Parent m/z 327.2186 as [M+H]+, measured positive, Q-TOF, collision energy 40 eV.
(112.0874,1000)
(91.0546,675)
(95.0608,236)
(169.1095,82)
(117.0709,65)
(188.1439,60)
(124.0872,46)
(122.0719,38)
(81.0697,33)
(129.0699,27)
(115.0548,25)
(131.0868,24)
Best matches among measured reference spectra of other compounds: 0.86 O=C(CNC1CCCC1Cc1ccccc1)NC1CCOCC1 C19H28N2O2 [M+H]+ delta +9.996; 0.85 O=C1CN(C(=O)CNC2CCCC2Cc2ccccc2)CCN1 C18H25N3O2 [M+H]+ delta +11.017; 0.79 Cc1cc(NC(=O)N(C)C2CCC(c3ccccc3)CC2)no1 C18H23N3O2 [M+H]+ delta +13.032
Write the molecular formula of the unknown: C19H26N4O
Formula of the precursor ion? C19H27N4O+
Major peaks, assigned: 112.0874 C5H10N3+; 95.0608 C5H7N2+; 91.0546 C7H7+
Present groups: amide, secondary amine, benzene ring, pyrazole
Write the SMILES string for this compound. Cc1n[nH]c(C)c1NC(=O)CNC1CCCC1Cc1ccccc1
